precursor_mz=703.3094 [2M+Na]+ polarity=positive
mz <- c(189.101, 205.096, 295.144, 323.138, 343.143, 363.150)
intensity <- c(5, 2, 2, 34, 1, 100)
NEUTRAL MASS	340.1598
FORMULA	C17H22F2N2O3
INSTRUMENT	Bruker timsTOF Pro 2
COLLISION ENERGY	60 eV
CCS	255.5
